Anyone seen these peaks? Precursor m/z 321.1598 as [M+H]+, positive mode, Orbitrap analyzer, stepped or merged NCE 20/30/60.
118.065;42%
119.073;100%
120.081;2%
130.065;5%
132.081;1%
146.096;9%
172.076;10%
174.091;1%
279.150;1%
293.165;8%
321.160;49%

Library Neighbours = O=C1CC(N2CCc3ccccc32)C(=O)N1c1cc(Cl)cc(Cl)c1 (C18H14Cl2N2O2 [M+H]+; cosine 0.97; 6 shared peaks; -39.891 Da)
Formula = C20H20N2O2
Smiles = CCc1ccccc1N1C(=O)CC(N2CCc3ccccc32)C1=O
